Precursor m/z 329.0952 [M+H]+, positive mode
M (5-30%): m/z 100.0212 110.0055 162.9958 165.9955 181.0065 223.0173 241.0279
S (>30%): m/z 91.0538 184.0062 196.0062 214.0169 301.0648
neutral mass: 328.0882
formula: C17H16N2O3S
fragments: 301.0648 C15H13N2O3S+; 223.0173 C9H7N2O3S+; 91.0538 C7H7+
neutral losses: C2H4 (ethylene) to 301.0648
groups: ester, benzene ring, thiophene, pyrimidine
smiles: CCOC(=O)c1sc2nc(Cc3ccccc3)[nH]c(=O)c2c1C
name: ethyl 2-benzyl-5-methyl-4-oxo-3,4-dihydrothieno[2,3-d]pyrimidine-6-carboxylate
instrument: Orbitrap ID-X
collision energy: 60% (normalized)
